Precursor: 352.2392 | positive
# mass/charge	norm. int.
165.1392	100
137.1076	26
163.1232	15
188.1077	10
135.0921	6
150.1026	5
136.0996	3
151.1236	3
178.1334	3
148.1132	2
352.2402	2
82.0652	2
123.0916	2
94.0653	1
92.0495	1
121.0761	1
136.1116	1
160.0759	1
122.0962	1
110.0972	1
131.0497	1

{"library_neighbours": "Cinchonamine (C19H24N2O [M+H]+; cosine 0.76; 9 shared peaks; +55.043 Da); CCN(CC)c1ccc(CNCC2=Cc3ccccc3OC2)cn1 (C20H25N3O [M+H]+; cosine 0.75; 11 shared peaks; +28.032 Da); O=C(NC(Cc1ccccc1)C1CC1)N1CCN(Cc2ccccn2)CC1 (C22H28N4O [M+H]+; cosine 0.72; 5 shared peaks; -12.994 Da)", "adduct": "[M+H]+", "neutral_mass": "351.2311", "candidate_formulas": "C19H30FN3O2 (-0.8 ppm), C22H29N3O (+2.5 ppm), C15H26FN9 (+6.8 ppm), C19H33N3OS (-7.1 ppm); 17 CHNOPSFCl formulas within 10 ppm", "formula": "C22H29N3O", "smiles": "CCN(CC)c1ccc(CNC2CC3(CCC3)Oc3ccccc32)cn1", "name": "5-[({3,4-dihydrospiro[1-benzopyran-2,1'-cyclobutan]-4-yl}amino)methyl]-N,N-diethylpyridin-2-amine", "instrument": "Bruker timsTOF Pro 2", "collision_energy": "40 eV", "ccs": "185.4"}
